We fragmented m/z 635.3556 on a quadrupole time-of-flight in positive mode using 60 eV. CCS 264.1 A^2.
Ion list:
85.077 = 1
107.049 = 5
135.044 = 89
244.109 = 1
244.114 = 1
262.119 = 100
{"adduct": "[2M+H]+", "neutral_mass": "317.1739", "precursor_ion": "C34H47N6O6+", "fragments": "262.119 C13H16N3O3+, 135.044 C8H7O2+, 107.049 C7H7O+", "formula": "C17H23N3O3", "rdbe": "8", "groups": "ester, benzene ring", "name": "tert-butyl 4-{[(5-propyl-1,3,4-oxadiazol-2-yl)amino]methyl}benzoate", "smiles": "CCCc1nnc(NCc2ccc(C(=O)OC(C)(C)C)cc2)o1"}
